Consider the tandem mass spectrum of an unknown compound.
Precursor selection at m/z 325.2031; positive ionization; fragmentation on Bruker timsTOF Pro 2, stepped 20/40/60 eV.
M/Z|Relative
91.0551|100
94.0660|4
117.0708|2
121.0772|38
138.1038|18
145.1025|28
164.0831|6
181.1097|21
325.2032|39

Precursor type [M+H]+; M(neutral) = 325.2031 - 1.0073 = 324.1958 Da.
Neutral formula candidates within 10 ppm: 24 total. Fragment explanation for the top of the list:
C16H25FN4O2 -1.0 ppm, 100%
C19H24N4O +2.5 ppm, 100%
C17H29N2O2P -2.6 ppm, 80%
C12H21FN10 +7.3 ppm, 88%
C16H28N4OS -7.9 ppm, 100%
Fragment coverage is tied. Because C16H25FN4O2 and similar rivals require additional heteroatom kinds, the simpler C19H24N4O is chosen (+2.5 ppm; RDBE 10).
Fragments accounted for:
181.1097 C8H13N4O+, loss of C11H12
145.1025 C11H13+, loss of C8H12N4O
138.1038 C7H12N3+, loss of C12H13NO
121.0772 C7H9N2+, loss of C12H16N2O
91.0551 C7H7+, loss of C12H18N4O; benzyl/tropylium
Observed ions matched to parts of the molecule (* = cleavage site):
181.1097 *NC(=O)NC1CCc2[nH]ncc2C1
145.1025 *C(c1ccccc1)C1CCC1
138.1038 *NC1CCc2[nH]ncc2C1
121.0772 *C1CCc2[nH]ncc2C1
Assigned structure O=C(NC1CCc2[nH]ncc2C1)NC(c1ccccc1)C1CCC1; molecular formula C19H24N4O.
